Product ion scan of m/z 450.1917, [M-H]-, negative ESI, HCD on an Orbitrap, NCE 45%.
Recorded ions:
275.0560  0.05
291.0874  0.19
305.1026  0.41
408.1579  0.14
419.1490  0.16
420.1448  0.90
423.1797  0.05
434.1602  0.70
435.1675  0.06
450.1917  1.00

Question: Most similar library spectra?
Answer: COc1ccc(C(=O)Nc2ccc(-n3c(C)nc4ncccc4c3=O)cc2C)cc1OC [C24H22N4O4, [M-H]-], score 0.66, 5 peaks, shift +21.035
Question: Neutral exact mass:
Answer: 451.2008
Question: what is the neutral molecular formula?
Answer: C27H25N5O2
Question: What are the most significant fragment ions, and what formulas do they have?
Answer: 434.1602 C26H20N5O2-; 420.1448 C25H18N5O2-; 419.1490 C26H19N4O2-; 305.1026 C17H13N4O2-; 291.0874 C16H11N4O2-
Question: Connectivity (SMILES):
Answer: COc1ccc2c(Nc3cc(NC(=O)c4cccc(C(C)(C)C#N)c4)ccc3C)ncnc2c1
